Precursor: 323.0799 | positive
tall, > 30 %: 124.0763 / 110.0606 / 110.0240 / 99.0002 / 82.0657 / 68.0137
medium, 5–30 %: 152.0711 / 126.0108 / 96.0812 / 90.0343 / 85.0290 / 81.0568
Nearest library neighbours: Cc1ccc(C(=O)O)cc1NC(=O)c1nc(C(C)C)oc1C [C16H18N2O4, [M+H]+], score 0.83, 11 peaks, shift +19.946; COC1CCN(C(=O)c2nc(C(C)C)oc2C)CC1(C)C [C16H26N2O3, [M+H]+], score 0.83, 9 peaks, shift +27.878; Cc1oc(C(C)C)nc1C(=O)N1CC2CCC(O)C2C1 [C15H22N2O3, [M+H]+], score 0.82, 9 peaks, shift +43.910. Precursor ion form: [M+H]+. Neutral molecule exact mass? 322.0720. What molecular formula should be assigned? C15H15ClN2O4. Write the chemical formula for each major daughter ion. 110.0606 C6H8NO+; 110.0240 C5H4NO2+; 82.0657 C5H8N+. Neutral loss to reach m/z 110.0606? C9H8ClNO3. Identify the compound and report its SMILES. Cc1oc(C(C)C)nc1C(=O)Nc1cc(Cl)cc(C(=O)O)c1. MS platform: Bruker timsTOF Pro 2. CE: 60 eV.
